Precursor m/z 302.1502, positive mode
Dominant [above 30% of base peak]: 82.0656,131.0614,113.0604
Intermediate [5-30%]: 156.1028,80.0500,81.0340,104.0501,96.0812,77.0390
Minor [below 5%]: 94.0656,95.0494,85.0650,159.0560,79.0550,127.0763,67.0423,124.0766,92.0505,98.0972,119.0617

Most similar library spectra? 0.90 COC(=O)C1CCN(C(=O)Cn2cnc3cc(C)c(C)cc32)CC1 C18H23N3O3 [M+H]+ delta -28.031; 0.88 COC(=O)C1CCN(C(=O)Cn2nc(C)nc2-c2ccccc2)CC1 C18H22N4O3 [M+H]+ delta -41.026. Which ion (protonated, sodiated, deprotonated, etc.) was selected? [M+H]+. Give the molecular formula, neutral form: C16H19N3O3. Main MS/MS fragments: 156.1028 C8H14NO2+, 131.0614 C8H7N2+, 113.0604 C6H9O2+, 82.0656 C5H8N+, 80.0500 C5H6N+. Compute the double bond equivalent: 9. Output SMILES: COC(=O)C1CCN(C(=O)Cn2cnc3ccccc32)CC1. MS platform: Bruker timsTOF Pro 2. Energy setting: 60 eV. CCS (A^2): 171.8.
